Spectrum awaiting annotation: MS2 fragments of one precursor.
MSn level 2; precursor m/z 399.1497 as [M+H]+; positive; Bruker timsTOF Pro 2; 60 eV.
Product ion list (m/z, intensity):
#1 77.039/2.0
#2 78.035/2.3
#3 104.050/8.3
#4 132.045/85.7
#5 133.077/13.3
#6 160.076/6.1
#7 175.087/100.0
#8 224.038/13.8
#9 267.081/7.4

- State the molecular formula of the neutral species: C20H22N4O3S
- Give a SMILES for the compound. Cc1nc2ccccc2n1CCNC(=O)c1ccc(N2CCCS2(=O)=O)cc1
